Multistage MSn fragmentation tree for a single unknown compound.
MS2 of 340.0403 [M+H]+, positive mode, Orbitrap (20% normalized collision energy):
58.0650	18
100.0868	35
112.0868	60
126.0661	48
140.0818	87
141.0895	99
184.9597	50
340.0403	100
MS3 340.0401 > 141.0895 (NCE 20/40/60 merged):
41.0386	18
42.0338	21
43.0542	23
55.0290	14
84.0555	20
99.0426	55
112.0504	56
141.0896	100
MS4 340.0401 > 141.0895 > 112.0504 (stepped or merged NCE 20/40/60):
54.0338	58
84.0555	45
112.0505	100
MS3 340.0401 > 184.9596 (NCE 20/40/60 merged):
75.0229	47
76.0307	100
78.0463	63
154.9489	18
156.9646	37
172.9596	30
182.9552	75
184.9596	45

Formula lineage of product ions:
C12H15BrN5O2+ -(C5H9N5O)-> C7H6BrO+
Formula: C12H14BrN5O2
Smiles: C(Oc1ccc(Br)cc1)C(=O)Nc1nnnn1CCC
